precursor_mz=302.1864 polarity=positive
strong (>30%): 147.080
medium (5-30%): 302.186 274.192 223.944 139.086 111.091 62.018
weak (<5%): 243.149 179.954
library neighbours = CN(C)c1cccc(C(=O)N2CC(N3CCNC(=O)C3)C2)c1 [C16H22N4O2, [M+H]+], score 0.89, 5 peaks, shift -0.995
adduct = [M+H]+
candidate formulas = C17H23N3O2 (+0.3 ppm), C9H25ClFN7O (-0.6 ppm), C10H23N9S (-2.0 ppm), C12H24ClN7 (+3.2 ppm), C14H24FN3O3 (-3.5 ppm); 9 CHNOPSFCl formulas within 5 ppm
formula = C17H23N3O2
fragments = 274.192 C16H24N3O+; 147.080 C10H11O+; 139.086 C7H11N2O+
groups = amide; lactam; tertiary amine; benzene ring; piperazine
smiles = CCCc1ccc(C(=O)N2CC(N3CCNC(=O)C3)C2)cc1
instrument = Orbitrap ID-X
collision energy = 20% (normalized)
